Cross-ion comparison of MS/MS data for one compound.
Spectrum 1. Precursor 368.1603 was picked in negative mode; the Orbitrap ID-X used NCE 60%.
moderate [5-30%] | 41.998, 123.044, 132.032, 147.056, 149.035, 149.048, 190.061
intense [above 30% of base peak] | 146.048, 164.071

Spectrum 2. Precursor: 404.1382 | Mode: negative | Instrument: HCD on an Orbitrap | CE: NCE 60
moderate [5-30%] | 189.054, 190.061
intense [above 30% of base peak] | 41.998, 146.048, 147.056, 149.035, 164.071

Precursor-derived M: 369.1676 from 368.1603 as [M-H]-, 369.1688 from 404.1382 as [M+Cl]-.
Question: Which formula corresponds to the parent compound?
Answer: C20H23N3O4
Question: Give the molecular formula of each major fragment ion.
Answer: from the [M+Cl]- precursor, 189.054 C9H7N3O2-, 147.056 C8H7N2O-, 41.998 CNO-
Question: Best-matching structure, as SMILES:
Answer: n1(C)c(=O)[nH]c2ccc(C(=O)NC(C)c3cc(OC)c(OC)cc3C)cc21
